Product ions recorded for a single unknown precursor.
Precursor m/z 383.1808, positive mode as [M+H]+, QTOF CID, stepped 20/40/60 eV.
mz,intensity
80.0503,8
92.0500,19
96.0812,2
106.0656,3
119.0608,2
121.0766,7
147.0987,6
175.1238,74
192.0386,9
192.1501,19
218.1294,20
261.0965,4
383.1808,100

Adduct [M+H]+ -> M = 383.1808 - 1.0073 = 382.1735 Da
86 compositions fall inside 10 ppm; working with C17H21F3N6O (+1.6 ppm; RDBE 9).
Key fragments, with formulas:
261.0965 C10H12F3N4O+, loss of C7H10N2
218.1294 C12H16N3O+, loss of C5H6F3N3
192.0386 C6H5F3N3O+, loss of C11H17N3
106.0656 C7H8N+, loss of C10H14F3N5O
92.0500 C6H6N+, loss of C11H16F3N5O
Suggested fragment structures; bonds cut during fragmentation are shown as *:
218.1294 *C(=O)NC1CCN(Cc2ccncc2)CC1
192.0386 *C(=O)Nc1cnn(CC(F)(F)F)c1
92.0500 *Cc1ccncc1
Pretty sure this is O=C(Nc1cnn(CC(F)(F)F)c1)NC1CCN(Cc2ccncc2)CC1 - formula checks out as C17H21F3N6O.
